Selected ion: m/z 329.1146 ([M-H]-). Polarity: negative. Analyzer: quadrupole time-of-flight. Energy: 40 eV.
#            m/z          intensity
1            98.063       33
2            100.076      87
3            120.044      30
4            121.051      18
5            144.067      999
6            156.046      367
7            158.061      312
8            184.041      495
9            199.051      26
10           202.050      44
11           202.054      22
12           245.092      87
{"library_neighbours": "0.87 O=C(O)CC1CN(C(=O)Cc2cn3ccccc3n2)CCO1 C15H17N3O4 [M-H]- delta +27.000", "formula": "C17H18N2O5", "precursor_ion": "C17H17N2O5-", "groups": "carboxylic acid; amide; benzene ring; morpholine", "smiles": "O=C(O)CC1CN(C(=O)Cc2coc(-c3ccccc3)n2)CCO1"}
